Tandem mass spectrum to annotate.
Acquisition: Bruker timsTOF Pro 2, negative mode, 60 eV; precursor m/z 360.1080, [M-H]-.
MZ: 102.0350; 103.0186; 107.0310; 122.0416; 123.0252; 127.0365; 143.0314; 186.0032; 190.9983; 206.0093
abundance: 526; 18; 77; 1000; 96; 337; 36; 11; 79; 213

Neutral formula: C16H21F2NO4S. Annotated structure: O=C(O)C1CCCCCCC1NS(=O)(=O)c1ccc(C(F)F)cc1.
